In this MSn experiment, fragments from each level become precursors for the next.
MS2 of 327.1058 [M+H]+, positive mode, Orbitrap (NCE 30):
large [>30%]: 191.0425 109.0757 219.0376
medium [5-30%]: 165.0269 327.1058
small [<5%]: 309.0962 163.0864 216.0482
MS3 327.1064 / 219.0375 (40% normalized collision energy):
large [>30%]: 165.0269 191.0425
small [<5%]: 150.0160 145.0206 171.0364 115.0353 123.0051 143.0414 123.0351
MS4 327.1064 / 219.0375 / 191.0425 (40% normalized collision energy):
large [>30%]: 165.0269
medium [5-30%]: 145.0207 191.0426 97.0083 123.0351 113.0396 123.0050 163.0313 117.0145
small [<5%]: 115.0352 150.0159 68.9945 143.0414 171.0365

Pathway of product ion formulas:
C14H14F3N4O2+, minus C6H8N2 gives C8H6F3N2O2+, minus CO gives C7H6F3N2O+
- What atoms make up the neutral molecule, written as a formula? C14H13F3N4O2
- SMILES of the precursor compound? Cc1ccc(NC(=O)C(C)n2nc(C(F)(F)F)ccc2=O)nc1
